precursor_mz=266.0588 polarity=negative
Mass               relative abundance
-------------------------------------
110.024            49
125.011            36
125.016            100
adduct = [M-H]-
candidate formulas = C13H14ClNO3 (-0.5 ppm), C10H15ClFNO4 (-4.8 ppm), C9H10ClN7O (+9.5 ppm); 28 CHNOPSFCl formulas within 10 ppm
formula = C13H14ClNO3
rdbe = 7
smiles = O=C(O)C1CC1C(=O)NCCc1ccccc1Cl
instrument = Bruker timsTOF Pro 2
collision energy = 60 eV
ccs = 170.2
